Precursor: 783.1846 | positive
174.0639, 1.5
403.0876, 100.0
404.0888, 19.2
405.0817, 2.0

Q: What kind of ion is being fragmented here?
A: [2M+Na]+
Q: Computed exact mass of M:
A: 380.0977
Q: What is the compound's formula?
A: C16H20N4O3S2
Q: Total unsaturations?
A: 9
Q: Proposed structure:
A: O=c1cc(N2CCC2)cnn1C1CCCN(S(=O)(=O)c2cccs2)C1
Q: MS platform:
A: Bruker timsTOF Pro 2
Q: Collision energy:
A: 60 eV
Q: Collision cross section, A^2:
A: 276.0
